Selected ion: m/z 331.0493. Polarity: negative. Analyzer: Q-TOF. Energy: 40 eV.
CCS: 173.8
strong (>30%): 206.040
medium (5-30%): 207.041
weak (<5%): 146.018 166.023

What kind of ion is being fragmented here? [M-H]-. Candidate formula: C12H11F3N4O2S. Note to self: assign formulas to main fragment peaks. 206.040 C9H8N3OS-. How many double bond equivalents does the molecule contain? 8. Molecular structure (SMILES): COc1cccc(-c2nsc(NC(=O)NCC(F)(F)F)n2)c1.
